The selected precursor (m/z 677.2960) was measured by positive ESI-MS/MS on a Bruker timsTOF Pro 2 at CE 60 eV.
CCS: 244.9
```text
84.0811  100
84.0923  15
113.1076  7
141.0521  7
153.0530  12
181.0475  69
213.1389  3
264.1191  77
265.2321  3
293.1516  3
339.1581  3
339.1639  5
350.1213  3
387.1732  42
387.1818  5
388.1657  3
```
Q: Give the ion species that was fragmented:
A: [2M+H]+
Q: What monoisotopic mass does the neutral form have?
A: 338.1442
Q: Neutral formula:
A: C17H20F2N2O3
Q: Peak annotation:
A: 113.1076 C6H13N2+; 84.0923 C6H12+; 84.0811 C5H10N+
Q: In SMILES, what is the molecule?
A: CC1(NCC(=O)O)CCN(C(=O)C2CC2c2ccc(F)cc2F)C1
